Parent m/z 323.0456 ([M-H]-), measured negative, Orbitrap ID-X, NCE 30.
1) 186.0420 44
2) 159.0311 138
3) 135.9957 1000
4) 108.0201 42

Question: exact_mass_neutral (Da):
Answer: 324.0526
Question: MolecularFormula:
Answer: C15H9ClN6O
Question: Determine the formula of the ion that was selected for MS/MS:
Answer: C15H8ClN6O-
Question: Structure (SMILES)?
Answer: N#Cc1ccc(Cl)c(C(=O)Nc2cnn(-c3ncccn3)c2)c1
